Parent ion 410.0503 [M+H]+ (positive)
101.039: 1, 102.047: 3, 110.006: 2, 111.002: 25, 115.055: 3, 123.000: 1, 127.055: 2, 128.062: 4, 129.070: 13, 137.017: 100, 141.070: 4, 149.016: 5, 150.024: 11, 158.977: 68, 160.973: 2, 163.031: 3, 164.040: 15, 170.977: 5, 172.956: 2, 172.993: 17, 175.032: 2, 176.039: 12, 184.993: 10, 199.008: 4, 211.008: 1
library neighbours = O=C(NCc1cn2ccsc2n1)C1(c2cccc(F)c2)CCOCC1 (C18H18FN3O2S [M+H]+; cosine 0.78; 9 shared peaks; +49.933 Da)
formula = C18H17Cl2N3O2S
groups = amide, benzene ring, imidazole, thiazole, aryl chloride
smiles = O=C(NCc1cn2ccsc2n1)C1(c2ccc(Cl)cc2Cl)CCOCC1
instrument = Bruker timsTOF Pro 2
collision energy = 60 eV
ccs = 191.4
